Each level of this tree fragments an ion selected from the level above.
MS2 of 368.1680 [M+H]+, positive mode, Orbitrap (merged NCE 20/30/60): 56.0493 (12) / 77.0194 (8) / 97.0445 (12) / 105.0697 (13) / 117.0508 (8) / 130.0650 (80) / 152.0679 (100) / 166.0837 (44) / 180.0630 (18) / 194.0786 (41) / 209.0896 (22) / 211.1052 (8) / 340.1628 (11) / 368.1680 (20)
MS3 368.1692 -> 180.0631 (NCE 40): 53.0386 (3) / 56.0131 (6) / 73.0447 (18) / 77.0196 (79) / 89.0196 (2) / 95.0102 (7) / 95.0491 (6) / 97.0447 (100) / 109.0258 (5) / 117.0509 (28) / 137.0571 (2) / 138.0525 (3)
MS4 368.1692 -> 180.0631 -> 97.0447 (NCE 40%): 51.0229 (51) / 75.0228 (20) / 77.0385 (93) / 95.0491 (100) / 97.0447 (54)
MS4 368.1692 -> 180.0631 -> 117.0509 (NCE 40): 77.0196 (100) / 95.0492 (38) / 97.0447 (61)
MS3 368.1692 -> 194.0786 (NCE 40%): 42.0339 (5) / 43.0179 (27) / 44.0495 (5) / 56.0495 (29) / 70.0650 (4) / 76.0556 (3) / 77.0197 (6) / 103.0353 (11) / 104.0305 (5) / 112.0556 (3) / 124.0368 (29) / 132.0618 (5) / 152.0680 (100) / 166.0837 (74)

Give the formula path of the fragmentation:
C17H21F3N5O+ -(C10H12N4)-> C7H9F3NO+ -(CH3F2NO)-> C6H6F+
C17H21F3N5O+ -(C10H12N4)-> C7H9F3NO+ -(CH2FNO)-> C6H7F2+
C17H21F3N5O+ -(C9H10N4)-> C8H11F3NO+
Anyone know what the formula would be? C17H20F3N5O. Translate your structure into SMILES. Cc1ccc(Cc2nnn(CC(=O)N3CCCC(C(F)(F)F)C3)n2)cc1.
